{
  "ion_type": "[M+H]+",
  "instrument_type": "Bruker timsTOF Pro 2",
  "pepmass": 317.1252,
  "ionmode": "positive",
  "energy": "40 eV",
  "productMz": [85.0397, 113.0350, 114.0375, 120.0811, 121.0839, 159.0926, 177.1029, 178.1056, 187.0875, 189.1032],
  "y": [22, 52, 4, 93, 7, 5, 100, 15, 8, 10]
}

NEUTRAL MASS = 316.1172
CANDIDATE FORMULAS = C15H16N4O4 (+2.4 ppm), C13H21N2O5P (-2.8 ppm), C11H21FO9 (+3.0 ppm), C12H26ClO5P (-8.6 ppm); 51 CHNOPSFCl formulas within 10 ppm
FORMULA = C15H16N4O4
NAME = 2-(2,4-dioxoimidazolidin-1-yl)-N-(2-methyl-1-oxo-1,2,3,4-tetrahydroisoquinolin-7-yl)acetamide
SMILES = CN1CCc2ccc(NC(=O)CN3CC(=O)NC3=O)cc2C1=O
